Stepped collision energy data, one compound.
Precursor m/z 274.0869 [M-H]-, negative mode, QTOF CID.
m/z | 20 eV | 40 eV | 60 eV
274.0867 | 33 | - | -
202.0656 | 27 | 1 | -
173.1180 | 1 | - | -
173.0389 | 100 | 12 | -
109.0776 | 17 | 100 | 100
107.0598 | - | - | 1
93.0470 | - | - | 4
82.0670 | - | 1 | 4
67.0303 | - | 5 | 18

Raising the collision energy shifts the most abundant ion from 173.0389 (C6H9N2O2S-) to 109.0776 (C6H9N2-).
Which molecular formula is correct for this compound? C10H17N3O4S. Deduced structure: CC(C(=O)O)N(C)S(=O)(=O)c1cnn(C(C)C)c1.
